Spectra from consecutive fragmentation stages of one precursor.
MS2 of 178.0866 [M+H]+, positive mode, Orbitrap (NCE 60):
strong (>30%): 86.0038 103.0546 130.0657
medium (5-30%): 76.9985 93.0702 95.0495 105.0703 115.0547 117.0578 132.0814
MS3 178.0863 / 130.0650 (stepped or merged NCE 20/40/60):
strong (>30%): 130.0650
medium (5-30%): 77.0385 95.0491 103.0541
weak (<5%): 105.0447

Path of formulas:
C10H12NO2+, minus CH4O2 gives C9H8N+
1. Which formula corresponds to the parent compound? C10H11NO2
2. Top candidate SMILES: OC(=O)C1CNCc2ccccc21
